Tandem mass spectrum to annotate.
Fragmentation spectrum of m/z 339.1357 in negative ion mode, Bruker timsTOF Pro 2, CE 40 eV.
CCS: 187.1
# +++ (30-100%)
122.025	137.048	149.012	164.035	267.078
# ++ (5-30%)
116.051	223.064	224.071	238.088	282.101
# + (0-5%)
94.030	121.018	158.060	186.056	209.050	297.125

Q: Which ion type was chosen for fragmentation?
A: [M-H]-
Q: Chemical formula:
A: C19H20N2O4
Q: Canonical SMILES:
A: COc1ccc(NC(=O)C2Cc3ccccc3N2C(C)=O)cc1OC
